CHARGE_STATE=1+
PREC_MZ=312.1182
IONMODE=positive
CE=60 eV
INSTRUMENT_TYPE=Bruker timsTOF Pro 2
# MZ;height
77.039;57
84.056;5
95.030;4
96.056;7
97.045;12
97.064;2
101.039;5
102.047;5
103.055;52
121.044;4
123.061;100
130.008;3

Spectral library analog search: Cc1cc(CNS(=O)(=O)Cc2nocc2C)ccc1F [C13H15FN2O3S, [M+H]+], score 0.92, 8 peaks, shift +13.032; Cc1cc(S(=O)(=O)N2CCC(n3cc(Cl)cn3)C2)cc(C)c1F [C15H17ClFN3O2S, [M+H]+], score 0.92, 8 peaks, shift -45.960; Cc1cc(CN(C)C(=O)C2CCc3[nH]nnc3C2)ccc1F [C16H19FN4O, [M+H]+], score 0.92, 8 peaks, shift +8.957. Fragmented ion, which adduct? [M+H]+. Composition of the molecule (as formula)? C14H18FN3O2S. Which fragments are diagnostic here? 77.039 = phenyl. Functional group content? sulfonamide; benzene ring; pyrazole; aryl fluoride. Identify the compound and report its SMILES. CCCc1cc(NS(=O)(=O)Cc2ccc(C)c(F)c2)n[nH]1.
